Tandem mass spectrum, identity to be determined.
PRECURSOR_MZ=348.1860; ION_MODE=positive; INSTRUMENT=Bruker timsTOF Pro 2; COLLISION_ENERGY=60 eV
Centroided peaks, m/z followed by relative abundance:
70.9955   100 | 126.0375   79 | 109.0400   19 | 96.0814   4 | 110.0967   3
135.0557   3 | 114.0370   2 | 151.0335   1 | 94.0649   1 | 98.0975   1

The [M+H]+ assignment implies a neutral mass of 348.1860 - 1.0073 = 347.1787 Da.
Mass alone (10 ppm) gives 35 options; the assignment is C17H25N5OS, error +2.1 ppm, RDBE 8.
Annotated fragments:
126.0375 C6H8NS+, loss of C11H18N4O
110.0967 C7H12N+, loss of C10H14N4OS
109.0400 C5H5N2O+, loss of C12H21N3S
96.0814 C6H10N+, loss of C11H16N4OS
Substructures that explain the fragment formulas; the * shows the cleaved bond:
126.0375 *Cc1csc(CC)n1
110.0967 *CC1CCN(C*)CC1
109.0400 *C(=O)c1ccnn1C
Best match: CCc1nc(CN2CCC(CNC(=O)c3ccnn3C)CC2)cs1 [C17H25N5OS]
